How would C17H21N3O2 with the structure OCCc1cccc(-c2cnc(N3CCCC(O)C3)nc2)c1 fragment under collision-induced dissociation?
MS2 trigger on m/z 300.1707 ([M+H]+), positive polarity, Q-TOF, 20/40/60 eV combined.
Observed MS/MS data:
# mass	INTENSITY %	Ion
127.0547	4.4
154.0653	5.9	C11H8N+
168.0697	4.4	C11H8N2+
181.0771	5.8	C12H9N2+
197.0954	8.9
199.0871	7.2	C12H11N2O+
209.0961	3.9
222.1035	6.5	C14H12N3+
223.1109	41.6
228.1137	18.3	C13H14N3O+
236.1189	4.6	C15H14N3+
240.1142	3.9	C14H14N3O+
251.1421	10.2	C16H17N3+
254.1293	65.8	C15H16N3O+
282.1607	75.4	C17H20N3O+
300.1714	100.0	C17H22N3O2+
Ion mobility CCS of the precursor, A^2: 178.3
